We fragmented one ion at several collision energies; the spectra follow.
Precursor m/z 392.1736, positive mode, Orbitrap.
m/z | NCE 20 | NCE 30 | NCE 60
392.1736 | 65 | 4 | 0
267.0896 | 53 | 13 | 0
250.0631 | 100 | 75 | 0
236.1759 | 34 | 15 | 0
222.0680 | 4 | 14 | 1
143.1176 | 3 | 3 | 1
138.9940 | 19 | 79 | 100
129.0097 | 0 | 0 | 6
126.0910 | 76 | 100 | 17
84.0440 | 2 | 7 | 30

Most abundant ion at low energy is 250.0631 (C13H13ClNO2+); at high energy it is 138.9940 (C7H4ClO+).
ADDUCT: [M+H]+
FRAGMENTS: 267.0896 C13H16ClN2O2+, 250.0631 C13H13ClNO2+, 236.1759 C13H22N3O+, 222.0680 C12H13ClNO+, 138.9940 C7H4ClO+, 126.0910 C7H12NO+, 84.0440 C4H6NO+
FORMULA: C20H26ClN3O3
SMILES: C(=O)(c1ccc(Cl)cc1)N1CCCC(C(=O)NC2CC(=O)N(C(C)C)C2)C1
